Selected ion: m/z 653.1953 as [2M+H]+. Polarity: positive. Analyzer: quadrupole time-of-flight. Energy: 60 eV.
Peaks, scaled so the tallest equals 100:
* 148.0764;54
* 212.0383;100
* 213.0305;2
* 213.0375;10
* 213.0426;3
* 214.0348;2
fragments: 212.0383 C9H10NO3S+; 148.0764 C9H10NO+
formula: C14H18N2O5S
groups: ester; amide; sulfonamide; benzene ring
smiles: C=CCNC(=O)COC(=O)c1ccc(S(=O)(=O)N(C)C)cc1
name: [(prop-2-en-1-yl)carbamoyl]methyl 4-(dimethylsulfamoyl)benzoate
